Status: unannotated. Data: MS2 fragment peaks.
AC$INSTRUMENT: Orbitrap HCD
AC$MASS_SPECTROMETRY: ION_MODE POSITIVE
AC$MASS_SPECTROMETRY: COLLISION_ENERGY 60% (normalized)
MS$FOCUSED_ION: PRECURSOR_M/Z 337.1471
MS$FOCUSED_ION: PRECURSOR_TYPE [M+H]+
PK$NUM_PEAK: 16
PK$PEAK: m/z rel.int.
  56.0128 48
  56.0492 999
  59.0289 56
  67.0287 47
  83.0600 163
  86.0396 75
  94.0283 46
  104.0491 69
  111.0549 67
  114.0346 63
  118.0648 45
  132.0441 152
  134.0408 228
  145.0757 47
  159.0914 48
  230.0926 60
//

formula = C16H18F2N4O2
smiles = Cc1c(NC(=O)N2CCC(F)(F)C2)c(=O)n(-c2ccccc2)n1C
